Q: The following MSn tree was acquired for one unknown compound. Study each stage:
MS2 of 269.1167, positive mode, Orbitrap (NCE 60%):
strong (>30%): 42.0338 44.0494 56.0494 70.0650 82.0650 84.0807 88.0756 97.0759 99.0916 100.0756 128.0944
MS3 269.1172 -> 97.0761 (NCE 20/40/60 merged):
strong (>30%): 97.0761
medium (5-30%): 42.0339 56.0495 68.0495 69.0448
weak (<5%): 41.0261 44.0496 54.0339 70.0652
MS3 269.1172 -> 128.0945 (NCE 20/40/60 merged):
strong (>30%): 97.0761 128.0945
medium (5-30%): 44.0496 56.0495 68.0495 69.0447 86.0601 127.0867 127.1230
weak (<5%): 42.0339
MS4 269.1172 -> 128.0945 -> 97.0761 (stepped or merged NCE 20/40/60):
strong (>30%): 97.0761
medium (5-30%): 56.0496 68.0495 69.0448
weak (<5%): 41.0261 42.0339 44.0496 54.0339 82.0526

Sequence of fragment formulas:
C9H21N2O5S+ -(C4H12O5S)-> C5H9N2+
C9H21N2O5S+ -(C3H9O4S)-> C6H12N2O+ -(CH3O)-> C5H9N2+
Ion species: [M+H]+. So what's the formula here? C9H20N2O5S. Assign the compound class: Organoheterocyclic compounds > Diazinanes > Piperazines. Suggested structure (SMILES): O=S(=O)(O)CC(O)CN1CCN(CCO)CC1. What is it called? HEPPSO.
